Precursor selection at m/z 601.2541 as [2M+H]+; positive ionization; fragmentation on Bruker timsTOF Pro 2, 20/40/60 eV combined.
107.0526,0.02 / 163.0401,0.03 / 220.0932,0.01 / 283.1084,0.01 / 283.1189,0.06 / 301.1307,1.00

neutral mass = 300.1222
formula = C15H16N4O3
groups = carboxylic acid, amide, benzene ring
smiles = Cc1cc(C(=O)O)ccc1C(=O)N1CCCn2nncc2C1
